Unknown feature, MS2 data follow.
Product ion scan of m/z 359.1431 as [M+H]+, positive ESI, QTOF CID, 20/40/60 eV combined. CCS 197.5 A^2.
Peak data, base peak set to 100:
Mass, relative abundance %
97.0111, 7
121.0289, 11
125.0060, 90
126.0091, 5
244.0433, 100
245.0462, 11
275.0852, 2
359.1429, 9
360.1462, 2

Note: [M+H]+ assumed; M = 359.1431 - 1.0073 = 358.1358 Da.
91 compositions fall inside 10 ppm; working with C19H22N2O3S (+2.0 ppm; RDBE 10).
Taking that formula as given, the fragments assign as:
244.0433 C13H10NO2S+, loss of C6H13NO
125.0060 C6H5OS+, loss of C13H18N2O2
97.0111 C5H5S+, loss of C14H18N2O3
Fragment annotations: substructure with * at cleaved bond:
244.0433 *C(=O)c1ccc(NC(=O)c2csc(C)c2)cc1
125.0060 *C(=O)c1csc(C)c1
97.0111 *c1csc(C)c1
Output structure Cc1cc(C(=O)Nc2ccc(C(=O)N(C)C3CCOCC3)cc2)cs1, formula C19H22N2O3S.
